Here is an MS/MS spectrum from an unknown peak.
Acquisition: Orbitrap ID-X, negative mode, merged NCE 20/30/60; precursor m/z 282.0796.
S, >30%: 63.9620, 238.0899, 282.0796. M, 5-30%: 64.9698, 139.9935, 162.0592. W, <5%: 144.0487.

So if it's [M-H]-, the molecule itself is 282.0796 + 1.0073 = 283.0869 Da.
Formula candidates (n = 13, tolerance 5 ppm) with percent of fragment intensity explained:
C7H18N5O3PS +0.3 ppm, 100%
C8H18ClN5O2S -0.3 ppm, 100%
C13H17NO4S -3.4 ppm, 100%
C11H11F2N5O2 -4.3 ppm, 63%
Tie-break: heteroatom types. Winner C13H17NO4S (-3.4 ppm, RDBE 6); runner-up C7H18N5O3PS needs more element kinds.
Key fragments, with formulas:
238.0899 C12H16NO2S-, loss of carbon dioxide (CO2)
162.0592 C6H12NO2S-, loss of C7H4O2
139.9935 C6H4O2S-, loss of C7H12NO2
64.9698 HO2S-, loss of C13H15NO2
63.9620 O2S-, loss of C13H16NO2
Explained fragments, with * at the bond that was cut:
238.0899 *c1ccc(S(=O)(=O)NC2CCCCC2)cc1
162.0592 *S(=O)(=O)NC1CCCCC1
139.9935 *c1ccc(S(*)(=O)=O)cc1
Verdict: O=S(=O)(NC1CCCCC1)c1ccc(C(=O)O)cc1 (formula C13H17NO4S).
Compound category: Benzenoids > Benzene and substituted derivatives > Benzenesulfonamides
